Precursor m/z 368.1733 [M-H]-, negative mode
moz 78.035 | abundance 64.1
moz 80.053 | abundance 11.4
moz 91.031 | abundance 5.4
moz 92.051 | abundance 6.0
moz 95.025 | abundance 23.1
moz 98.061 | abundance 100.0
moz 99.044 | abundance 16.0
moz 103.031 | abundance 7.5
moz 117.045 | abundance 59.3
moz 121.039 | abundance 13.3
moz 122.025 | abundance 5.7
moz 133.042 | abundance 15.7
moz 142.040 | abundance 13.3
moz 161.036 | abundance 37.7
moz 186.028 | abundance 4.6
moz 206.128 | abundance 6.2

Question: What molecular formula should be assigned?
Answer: C19H23N5O3
Question: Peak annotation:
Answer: 117.045 C7H5N2-; 98.061 C5H8NO-; 78.035 C5H4N-
Question: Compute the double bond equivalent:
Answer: 11
Question: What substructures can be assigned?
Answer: amide, pyridine, piperidine
Question: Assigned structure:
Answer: O=C(NCC(=O)N1CCCCC1c1nnc(C2CCC2)o1)c1cccnc1
Question: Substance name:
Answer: N-{2-[2-(5-cyclobutyl-1,3,4-oxadiazol-2-yl)piperidin-1-yl]-2-oxoethyl}pyridine-3-carboxamide
Question: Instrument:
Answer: Bruker timsTOF Pro 2
Question: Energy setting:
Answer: 60 eV
Question: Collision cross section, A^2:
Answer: 189.3
